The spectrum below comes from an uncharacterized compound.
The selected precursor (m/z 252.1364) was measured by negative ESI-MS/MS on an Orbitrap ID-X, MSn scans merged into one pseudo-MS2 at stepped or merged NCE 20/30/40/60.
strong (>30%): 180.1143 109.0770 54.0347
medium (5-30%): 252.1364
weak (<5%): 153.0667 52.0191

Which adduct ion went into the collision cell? [M-H]-. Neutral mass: 253.1426. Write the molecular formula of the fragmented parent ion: C12H18N3O3-. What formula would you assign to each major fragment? 180.1143 C9H14N3O-; 109.0770 C6H9N2-; 54.0347 C3H4N-. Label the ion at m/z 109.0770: C6H9N2-. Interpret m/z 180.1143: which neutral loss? C3H4O2. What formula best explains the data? C12H19N3O3. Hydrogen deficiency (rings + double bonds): 5. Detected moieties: carboxylic acid; amide; pyrazole. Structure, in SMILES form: O=C(O)CCN(CC)C(=O)c1cc(CC)nn1C.
